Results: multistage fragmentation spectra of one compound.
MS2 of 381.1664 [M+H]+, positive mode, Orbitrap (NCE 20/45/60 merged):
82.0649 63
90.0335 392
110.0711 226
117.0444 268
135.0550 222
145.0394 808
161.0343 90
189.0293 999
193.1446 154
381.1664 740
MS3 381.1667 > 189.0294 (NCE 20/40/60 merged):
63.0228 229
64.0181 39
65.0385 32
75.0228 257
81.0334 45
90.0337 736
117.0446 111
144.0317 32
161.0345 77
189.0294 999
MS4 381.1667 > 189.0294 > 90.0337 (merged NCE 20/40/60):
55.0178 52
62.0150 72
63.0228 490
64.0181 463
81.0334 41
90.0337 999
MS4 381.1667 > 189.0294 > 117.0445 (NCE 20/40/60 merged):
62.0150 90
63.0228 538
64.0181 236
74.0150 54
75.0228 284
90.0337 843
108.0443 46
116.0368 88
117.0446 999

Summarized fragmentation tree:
C19H21N6O3+ -(C10H16N4)-> C9H5N2O3+ -(C3HNO3)-> C6H4N+
C19H21N6O3+ -(C10H16N4)-> C9H5N2O3+ -(C2O3)-> C7H5N2+
Q: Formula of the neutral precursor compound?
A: C19H20N6O3
Q: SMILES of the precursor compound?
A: n12c(nnc1C1CCN(C(=O)c3cccc(-c4noc(=O)[nH]4)c3)CC1)CCC2
